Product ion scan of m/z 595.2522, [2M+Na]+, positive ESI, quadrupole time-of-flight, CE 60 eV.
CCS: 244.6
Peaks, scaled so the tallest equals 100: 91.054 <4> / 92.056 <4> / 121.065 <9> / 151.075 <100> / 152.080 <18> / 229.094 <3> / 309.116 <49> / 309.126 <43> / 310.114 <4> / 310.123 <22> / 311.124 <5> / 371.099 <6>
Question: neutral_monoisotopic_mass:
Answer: 286.1317
Question: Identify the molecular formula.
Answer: C16H18N2O3
Question: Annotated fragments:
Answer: 151.075 C9H11O2+, 121.065 C8H9O+, 91.054 C7H7+
Question: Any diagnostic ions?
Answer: 121.065 = methoxybenzyl; 91.054 = benzyl/tropylium
Question: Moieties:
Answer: amide, methoxy, benzene ring, pyridine
Question: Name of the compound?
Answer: N-[(2,4-dimethoxyphenyl)methyl]-N-methylpyridine-2-carboxamide
Question: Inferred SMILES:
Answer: COc1ccc(CN(C)C(=O)c2ccccn2)c(OC)c1
